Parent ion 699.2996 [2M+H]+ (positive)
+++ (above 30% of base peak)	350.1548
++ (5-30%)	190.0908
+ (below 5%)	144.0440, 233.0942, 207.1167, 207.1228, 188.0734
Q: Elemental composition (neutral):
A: C17H23N3O3S
Q: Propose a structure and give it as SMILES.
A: CS(=O)(=O)CCN1CCC(NC(=O)c2cc3ccccc3[nH]2)CC1
Q: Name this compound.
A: N-[1-(2-methanesulfonylethyl)piperidin-4-yl]-1H-indole-2-carboxamide
Q: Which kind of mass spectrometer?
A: Bruker timsTOF Pro 2
Q: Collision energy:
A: stepped 20/40/60 eV
Q: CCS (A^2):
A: 261.4
